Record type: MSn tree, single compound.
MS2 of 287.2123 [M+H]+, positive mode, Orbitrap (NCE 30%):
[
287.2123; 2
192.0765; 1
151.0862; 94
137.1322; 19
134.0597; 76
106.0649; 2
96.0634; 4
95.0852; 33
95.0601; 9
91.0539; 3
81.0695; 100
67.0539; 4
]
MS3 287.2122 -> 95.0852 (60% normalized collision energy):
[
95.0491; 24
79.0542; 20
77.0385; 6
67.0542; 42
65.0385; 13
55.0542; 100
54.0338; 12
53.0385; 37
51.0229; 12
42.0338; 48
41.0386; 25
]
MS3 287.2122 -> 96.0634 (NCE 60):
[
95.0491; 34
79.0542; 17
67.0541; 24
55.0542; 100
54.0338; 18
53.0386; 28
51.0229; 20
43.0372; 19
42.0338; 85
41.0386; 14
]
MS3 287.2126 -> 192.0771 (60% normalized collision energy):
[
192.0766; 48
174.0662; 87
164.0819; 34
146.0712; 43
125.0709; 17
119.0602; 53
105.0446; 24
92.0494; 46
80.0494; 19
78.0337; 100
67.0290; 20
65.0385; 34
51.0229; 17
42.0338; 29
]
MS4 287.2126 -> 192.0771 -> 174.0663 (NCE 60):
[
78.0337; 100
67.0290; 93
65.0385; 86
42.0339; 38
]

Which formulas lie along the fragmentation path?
C18H27N2O+ -(C11H16N2O)-> C7H11+
{"formula": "C18H26N2O", "smiles": "NC(=O)c1ccc(CNC2CCCCC23CCCC3)cc1"}
